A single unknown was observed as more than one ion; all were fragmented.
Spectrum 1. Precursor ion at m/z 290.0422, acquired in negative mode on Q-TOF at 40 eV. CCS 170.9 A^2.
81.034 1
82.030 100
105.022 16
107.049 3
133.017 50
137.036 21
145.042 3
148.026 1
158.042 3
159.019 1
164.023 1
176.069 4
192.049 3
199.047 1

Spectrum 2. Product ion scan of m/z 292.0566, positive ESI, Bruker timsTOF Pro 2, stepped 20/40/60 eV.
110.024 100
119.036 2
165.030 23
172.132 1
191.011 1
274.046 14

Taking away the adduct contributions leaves 291.0495 from 290.0422 as [M-H]-; 291.0493 from 292.0566 as [M+H]+.
FORMULA: C12H9N3O6
FRAGMENTS: from the [M+H]+ precursor, 274.046 C12H8N3O5+, 165.030 C7H5N2O3+, 110.024 C5H4NO2+
NAME: 3-(5-methyl-1,2-oxazole-3-amido)-5-nitrobenzoic acid
SMILES: Cc1cc(C(=O)Nc2cc(C(=O)O)cc([N+](=O)[O-])c2)no1
